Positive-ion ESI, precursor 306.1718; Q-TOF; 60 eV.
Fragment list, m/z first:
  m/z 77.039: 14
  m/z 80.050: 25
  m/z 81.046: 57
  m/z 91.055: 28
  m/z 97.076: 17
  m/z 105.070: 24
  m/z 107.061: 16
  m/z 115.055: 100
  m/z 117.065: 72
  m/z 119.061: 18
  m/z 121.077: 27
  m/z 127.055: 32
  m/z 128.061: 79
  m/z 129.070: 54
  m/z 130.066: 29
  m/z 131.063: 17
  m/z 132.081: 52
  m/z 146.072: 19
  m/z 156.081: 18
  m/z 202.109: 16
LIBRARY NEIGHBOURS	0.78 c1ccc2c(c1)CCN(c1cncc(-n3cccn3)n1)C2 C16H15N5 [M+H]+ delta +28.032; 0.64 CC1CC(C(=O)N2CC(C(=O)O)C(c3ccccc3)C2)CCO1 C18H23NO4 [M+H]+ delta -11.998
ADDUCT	[M+H]+
FORMULA	C18H19N5
DIAGNOSTIC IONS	91.055 = benzyl/tropylium, 77.039 = phenyl
SMILES	c1ccc2c(c1)CN(c1cncc(-n3nc(C)cc3C)n1)CC2
